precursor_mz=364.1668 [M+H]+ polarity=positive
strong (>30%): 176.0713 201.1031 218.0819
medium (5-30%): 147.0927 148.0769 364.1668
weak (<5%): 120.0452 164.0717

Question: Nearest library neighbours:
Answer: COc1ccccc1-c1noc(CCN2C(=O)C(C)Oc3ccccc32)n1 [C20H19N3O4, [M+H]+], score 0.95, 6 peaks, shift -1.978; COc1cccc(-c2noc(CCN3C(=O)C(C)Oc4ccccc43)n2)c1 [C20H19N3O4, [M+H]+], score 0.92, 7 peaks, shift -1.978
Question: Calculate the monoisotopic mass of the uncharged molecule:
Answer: 363.1583
Question: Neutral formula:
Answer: C21H21N3O3
Question: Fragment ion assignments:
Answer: 201.1031 C12H13N2O+, 176.0713 C10H10NO2+, 164.0717 C9H10NO2+, 148.0769 C9H10NO+, 147.0927 C9H11N2+
Question: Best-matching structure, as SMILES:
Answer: CCc1ccc(-c2noc(CCN3C(=O)C(C)Oc4ccccc43)n2)cc1
Question: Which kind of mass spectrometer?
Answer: Bruker timsTOF Pro 2
Question: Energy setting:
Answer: 20 eV
Question: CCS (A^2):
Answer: 188.8
